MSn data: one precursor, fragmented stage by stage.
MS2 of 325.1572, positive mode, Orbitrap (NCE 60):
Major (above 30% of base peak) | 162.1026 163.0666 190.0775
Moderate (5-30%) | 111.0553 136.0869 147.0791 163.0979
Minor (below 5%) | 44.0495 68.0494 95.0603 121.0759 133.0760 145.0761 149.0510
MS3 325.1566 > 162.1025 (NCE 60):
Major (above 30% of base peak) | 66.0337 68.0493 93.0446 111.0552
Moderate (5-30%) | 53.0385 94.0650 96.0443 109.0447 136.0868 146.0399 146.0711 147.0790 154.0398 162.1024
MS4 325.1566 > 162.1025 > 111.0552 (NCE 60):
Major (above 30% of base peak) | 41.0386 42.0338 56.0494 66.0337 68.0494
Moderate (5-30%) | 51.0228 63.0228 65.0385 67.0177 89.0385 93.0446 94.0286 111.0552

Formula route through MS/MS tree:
C17H18FN6+ -(C8H6FN3)-> C9H12N3+
{"adduct": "[M+H]+", "formula": "C17H17FN6", "smiles": "Cc1ccnc(N2CCN(c3ncnc4cc(F)ccc34)CC2)n1"}
